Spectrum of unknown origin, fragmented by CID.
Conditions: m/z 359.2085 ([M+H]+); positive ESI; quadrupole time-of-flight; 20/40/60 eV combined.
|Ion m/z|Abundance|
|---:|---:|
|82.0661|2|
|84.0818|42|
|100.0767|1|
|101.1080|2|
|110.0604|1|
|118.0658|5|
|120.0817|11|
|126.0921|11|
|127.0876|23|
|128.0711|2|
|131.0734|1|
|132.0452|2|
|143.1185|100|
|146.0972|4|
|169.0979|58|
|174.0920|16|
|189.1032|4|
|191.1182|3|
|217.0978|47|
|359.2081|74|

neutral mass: 358.2005
diagnostic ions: 84.0818 = tetrahydropyridinium (piperidine type)
formula: C19H26N4O3
rdbe: 9
smiles: CC(=O)NC1CCCN(C(=O)NC2CC(C)N(c3ccccc3)C2=O)C1
